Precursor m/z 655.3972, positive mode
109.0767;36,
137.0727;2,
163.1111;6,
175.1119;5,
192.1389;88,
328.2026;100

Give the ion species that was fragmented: [2M+H]+
Identify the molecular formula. C19H25N3O2
Which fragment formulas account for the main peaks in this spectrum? 328.2026 C19H26N3O2+; 192.1389 C12H18NO+; 175.1119 C12H15O+; 163.1111 C11H15O+; 109.0767 C6H9N2+
Annotation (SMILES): c1(OC)ccc2c(c1)C(C)CN(C(=O)Cc1c(C)n[nH]c1C)CC2
Which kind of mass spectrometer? Bruker timsTOF Pro 2
Which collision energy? 60 eV
Collision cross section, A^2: 250.7
